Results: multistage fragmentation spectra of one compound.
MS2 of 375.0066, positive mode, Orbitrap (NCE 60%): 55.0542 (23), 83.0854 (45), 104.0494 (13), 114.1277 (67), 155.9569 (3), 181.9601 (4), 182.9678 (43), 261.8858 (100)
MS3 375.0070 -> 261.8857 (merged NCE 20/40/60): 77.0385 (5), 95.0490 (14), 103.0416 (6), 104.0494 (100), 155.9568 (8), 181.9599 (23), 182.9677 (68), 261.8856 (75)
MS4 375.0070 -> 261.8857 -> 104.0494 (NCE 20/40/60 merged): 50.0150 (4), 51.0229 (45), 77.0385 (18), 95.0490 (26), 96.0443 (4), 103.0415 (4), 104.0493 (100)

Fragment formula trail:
C14H21Br2N2+ -(C7H15N)-> C7H6Br2N+
adduct: [M+H]+
formula: C14H20Br2N2
class: Benzenoids > Benzene and substituted derivatives > Phenylmethylamines
smiles: c1(N)c(Br)cc(Br)cc1CN(C)C1CCCCC1
name: bromhexine
